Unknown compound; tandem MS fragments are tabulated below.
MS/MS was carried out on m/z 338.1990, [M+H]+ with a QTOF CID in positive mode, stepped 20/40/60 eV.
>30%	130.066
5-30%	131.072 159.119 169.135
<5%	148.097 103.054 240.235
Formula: C19H23N5O
Smiles: CN1C(=O)CC(CNCc2cccc3cc[nH]c23)C1c1cnn(C)c1
Name: (4S,5R)-4-({[(1H-indol-7-yl)methyl]amino}methyl)-1-methyl-5-(1-methyl-1H-pyrazol-4-yl)pyrrolidin-2-one
